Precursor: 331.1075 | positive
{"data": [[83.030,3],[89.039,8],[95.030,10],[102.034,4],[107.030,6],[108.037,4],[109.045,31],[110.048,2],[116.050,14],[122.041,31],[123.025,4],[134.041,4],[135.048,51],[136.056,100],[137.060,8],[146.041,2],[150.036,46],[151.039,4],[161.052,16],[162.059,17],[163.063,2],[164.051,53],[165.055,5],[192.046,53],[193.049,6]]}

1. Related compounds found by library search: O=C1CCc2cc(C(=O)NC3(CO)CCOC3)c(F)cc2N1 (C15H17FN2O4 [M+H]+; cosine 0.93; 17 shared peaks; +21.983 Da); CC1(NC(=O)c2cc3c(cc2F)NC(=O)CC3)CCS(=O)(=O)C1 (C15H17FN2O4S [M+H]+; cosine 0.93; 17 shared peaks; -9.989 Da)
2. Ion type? [M+H]+
3. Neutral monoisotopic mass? 330.0991
4. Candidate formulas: C15H14F4N2O2 (+3.3 ppm), C9H16F6N2O4 (-3.6 ppm), C8H17F2N6O4P (-4.5 ppm); 77 CHNOPSFCl formulas within 10 ppm
5. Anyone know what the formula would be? C15H14F4N2O2
6. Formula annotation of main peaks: 192.046 C10H7FNO2+, 164.051 C9H7FNO+, 162.059 C9H7FN2+, 136.056 C8H7FN+, 135.048 C8H6FN+, 122.041 C7H5FN+, 116.050 C8H6N+, 89.039 C7H5+
7. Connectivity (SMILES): C=CCN(CC(F)(F)F)C(=O)c1cc2c(cc1F)NC(=O)CC2
8. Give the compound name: 7-fluoro-2-oxo-N-(prop-2-en-1-yl)-N-(2,2,2-trifluoroethyl)-1,2,3,4-tetrahydroquinoline-6-carboxamide
9. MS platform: Bruker timsTOF Pro 2
10. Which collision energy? 60 eV
